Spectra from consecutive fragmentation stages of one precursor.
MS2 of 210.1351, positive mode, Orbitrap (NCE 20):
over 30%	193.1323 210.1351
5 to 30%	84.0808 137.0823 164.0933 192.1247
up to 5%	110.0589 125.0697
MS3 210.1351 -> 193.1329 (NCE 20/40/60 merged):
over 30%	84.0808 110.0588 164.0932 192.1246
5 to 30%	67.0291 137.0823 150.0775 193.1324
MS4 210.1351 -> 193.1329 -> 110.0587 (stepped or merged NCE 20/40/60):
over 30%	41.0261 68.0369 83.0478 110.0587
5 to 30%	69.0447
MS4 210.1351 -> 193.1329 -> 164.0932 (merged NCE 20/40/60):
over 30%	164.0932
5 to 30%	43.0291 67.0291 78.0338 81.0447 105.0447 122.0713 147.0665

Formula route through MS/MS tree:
C9H16N5O+ -(HO)-> C9H15N5+ -(C5H9N)-> C4H6N4+
C9H16N5O+ -(HO)-> C9H15N5+ -(C2H5)-> C7H10N5+
- Determine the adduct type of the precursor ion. [M+H]+
- So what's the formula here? C9H15N5O
- Please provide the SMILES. N=c1nc(N2CCCCC2)cc(N)n1O
- Identity: minoxidil
